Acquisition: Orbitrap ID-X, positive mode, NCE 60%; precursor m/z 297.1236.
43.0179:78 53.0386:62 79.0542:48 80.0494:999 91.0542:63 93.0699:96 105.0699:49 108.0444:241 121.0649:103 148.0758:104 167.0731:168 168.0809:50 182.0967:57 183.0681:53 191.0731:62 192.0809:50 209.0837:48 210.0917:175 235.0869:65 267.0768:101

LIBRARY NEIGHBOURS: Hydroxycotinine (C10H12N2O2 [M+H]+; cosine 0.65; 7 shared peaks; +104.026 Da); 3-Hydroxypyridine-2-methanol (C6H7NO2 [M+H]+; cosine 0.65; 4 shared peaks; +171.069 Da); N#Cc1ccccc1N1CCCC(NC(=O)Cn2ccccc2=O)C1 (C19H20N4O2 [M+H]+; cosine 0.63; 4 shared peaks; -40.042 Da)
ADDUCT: [M+H]+
FORMULA: C17H16N2O3
FRAGMENTS: 267.0768 C15H11N2O3+, 167.0731 C12H9N+, 148.0758 C9H10NO+, 108.0444 C6H6NO+, 80.0494 C5H6N+
SMILES: Cc1noc(C)c1-c1cc(O)cc(C(O)c2cccnc2)c1
NAME: OXFBD04
